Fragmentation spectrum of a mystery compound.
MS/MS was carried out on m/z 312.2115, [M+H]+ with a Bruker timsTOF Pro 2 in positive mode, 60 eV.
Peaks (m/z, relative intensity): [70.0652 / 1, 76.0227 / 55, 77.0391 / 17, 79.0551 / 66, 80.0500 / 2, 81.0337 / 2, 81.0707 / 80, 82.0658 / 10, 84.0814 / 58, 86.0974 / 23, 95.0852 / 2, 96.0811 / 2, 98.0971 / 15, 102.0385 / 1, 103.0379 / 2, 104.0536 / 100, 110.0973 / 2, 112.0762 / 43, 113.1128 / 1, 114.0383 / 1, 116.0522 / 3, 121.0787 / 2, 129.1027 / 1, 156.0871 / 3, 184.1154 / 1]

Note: [M+H]+ assumed; M = 312.2115 - 1.0073 = 311.2042 Da.
Even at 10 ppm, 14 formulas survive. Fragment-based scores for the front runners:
C16H29N3OS +3.5 ppm, 99%
C18H27F2NO -5.9 ppm, 67%
C9H26FN9S +8.5 ppm, 81%
C13H25N7O2 -8.8 ppm, 67%
Fragment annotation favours C16H29N3OS, with a +3.5 ppm error and RDBE of 4.
Top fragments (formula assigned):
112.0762 C6H10NO+, loss of C10H20N2S
104.0536 C4H10NS+, loss of C12H20N2O
86.0974 C5H12N+, loss of C11H18N2OS
84.0814 C5H10N+, loss of C11H20N2OS
81.0707 C6H9+, loss of C10H21N3OS
79.0551 C6H7+, loss of C10H23N3OS
76.0227 C2H6NS+, loss of C14H24N2O
Substructures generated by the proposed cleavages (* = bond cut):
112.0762 *C(=O)N(C)C1CCC1
104.0536 *N1CCSCC1
86.0974 *N(C)C1CCC1
84.0814 *N(C)C1CCC1
The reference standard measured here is 3-cyclobutyl-3-methyl-1-{[1-(thiomorpholin-4-yl)cyclopentyl]methyl}urea, C16H29N3OS, CN(C(=O)NCC1(N2CCSCC2)CCCC1)C1CCC1.
